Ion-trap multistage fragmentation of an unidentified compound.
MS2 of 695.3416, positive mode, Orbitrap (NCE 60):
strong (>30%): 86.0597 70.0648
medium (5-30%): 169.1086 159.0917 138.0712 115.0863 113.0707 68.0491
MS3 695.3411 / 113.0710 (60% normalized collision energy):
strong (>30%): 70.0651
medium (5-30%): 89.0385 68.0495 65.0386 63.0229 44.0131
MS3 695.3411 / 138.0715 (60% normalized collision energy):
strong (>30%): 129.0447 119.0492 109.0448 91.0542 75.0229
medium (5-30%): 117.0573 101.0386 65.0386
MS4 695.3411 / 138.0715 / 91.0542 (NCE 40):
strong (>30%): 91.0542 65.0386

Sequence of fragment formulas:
C33H44FN10O6+, minus C28H35FN8O5 gives C5H9N2O+
C33H44FN10O6+, minus C25H35N9O6 gives C8H9FN+, minus CH2FN gives C7H7+
{"adduct": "[M+H]+", "formula": "C33H43FN10O6", "name": "Nemifitide", "smiles": "NC(=O)C(Cc1c[nH]c2ccccc12)NC(=O)CNC(=O)C(CCCN=C(N)N)NC(=O)C1CC(O)CN1C(=O)C(N)Cc1ccc(F)cc1"}
